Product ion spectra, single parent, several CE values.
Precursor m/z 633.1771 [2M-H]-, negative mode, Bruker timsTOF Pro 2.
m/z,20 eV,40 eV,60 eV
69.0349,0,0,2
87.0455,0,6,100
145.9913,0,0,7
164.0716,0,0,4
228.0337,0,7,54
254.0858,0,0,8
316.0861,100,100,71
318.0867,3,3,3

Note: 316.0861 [C13H18NO6S-] is the top peak at low CE, replaced by 87.0455 [C4H7O2-] once the energy is high.
FRAGMENTS	316.0861 C13H18NO6S-, 228.0337 C9H10NO4S-, 87.0455 C4H7O2-
FORMULA	C13H19NO6S
SMILES	O=S(=O)(c1ccoc1)N1CCC(O)(C(C)(C)C(=O)O)CC1
